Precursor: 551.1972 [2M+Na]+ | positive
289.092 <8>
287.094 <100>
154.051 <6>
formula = C12H16N4OS
fragments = 287.094 C12H16N4NaOS+
instrument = Bruker timsTOF Pro 2
collision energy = 20 eV
ccs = 226.9
